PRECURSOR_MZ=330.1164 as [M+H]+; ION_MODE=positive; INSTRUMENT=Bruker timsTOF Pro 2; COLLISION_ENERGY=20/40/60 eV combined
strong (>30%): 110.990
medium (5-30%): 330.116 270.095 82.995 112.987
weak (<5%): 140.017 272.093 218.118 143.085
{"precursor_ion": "C18H20NO3S+", "fragments": "270.095 C16H16NOS+; 110.990 C5H3OS+; 82.995 C4H3S+", "formula": "C18H19NO3S", "groups": "ester; amide; methoxy; benzene ring; piperidine; thiophene", "smiles": "C(=O)(c1ccsc1)N1CCC(C(=O)OC)(c2ccccc2)CC1"}
